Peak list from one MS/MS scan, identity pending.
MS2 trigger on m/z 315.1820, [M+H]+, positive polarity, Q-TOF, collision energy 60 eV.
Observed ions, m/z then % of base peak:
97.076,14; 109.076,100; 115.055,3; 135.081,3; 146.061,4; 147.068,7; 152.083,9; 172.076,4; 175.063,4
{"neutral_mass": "314.1743", "formula": "C17H22N4O2", "rdbe": "9", "smiles": "COc1ccc2c(c1)CN(C(=O)NCc1cnn(C)c1C)CC2", "name": "N-[(1,5-dimethyl-1H-pyrazol-4-yl)methyl]-7-methoxy-1,2,3,4-tetrahydroisoquinoline-2-carboxamide"}
